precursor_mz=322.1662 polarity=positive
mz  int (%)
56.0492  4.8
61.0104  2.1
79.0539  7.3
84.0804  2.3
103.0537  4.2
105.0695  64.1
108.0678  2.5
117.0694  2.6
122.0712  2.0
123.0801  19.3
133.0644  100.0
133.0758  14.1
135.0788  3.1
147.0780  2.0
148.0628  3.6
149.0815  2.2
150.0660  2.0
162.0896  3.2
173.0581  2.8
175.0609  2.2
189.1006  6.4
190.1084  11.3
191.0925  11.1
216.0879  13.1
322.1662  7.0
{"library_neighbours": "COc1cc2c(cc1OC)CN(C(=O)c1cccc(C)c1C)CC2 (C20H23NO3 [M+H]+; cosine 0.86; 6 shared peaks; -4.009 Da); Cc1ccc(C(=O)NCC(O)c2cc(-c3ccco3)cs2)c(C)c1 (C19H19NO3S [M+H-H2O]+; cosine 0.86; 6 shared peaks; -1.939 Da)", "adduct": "[M+H]+", "neutral_mass": "321.1590", "formula": "C18H19N5O", "smiles": "Cc1ccc(C)c(C(=O)Nc2cnc(-n3nc(C)cc3C)nc2)c1", "instrument": "Orbitrap ID-X", "collision_energy": "NCE 60%"}
